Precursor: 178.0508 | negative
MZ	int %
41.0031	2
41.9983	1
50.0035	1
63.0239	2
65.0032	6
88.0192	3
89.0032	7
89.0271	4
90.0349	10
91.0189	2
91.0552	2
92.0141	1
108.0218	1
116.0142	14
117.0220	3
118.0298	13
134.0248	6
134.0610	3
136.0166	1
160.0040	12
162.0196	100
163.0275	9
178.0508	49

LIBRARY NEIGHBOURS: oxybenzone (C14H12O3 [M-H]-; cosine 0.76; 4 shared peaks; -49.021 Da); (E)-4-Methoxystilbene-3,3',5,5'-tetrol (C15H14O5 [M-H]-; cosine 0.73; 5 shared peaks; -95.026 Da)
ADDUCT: [M-H]-
NEUTRAL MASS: 179.0582
CANDIDATE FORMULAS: C7H11F2NS (+0.3 ppm), C9H9NO3 (-0.9 ppm), C4H10ClN5O (+3.8 ppm)
FORMULA: C9H9NO3
PRECURSOR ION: C9H8NO3-
FRAGMENTS: 163.0275 C8H5NO3-; 162.0196 C8H4NO3-; 118.0298 C7H4NO-; 116.0142 C7H2NO-; 90.0349 C6H4N-
NEUTRAL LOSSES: CH3 (a methyl radical) to 163.0275
CLASS: Isoindoles
SMILES: CC1NC(=O)c2cc(O)cc(O)c21
INSTRUMENT: Orbitrap ID-X, MSn scans merged into one pseudo-MS2
COLLISION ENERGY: stepped or merged NCE 20/40/45/60
